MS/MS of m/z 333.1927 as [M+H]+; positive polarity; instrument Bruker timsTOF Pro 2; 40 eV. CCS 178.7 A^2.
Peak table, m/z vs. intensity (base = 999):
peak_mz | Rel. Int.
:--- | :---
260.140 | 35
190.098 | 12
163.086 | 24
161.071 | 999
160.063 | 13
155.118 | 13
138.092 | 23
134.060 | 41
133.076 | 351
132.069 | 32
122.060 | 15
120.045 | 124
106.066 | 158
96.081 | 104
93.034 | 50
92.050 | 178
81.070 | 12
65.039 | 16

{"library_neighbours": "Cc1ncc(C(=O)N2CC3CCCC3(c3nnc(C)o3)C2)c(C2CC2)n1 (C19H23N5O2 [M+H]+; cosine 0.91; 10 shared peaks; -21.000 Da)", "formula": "C17H24N4O3", "fragments": "161.071 C9H9N2O+; 133.076 C8H9N2+; 120.045 C7H6NO+; 106.066 C7H8N+; 92.050 C6H6N+", "groups": "amide, alcohol, piperidine, pyrimidine", "name": "2-[1-(4-cyclopropyl-2-methylpyrimidine-5-carbonyl)-3-hydroxypiperidin-3-yl]-N-methylacetamide", "smiles": "CNC(=O)CC1(O)CCCN(C(=O)c2cnc(C)nc2C2CC2)C1"}
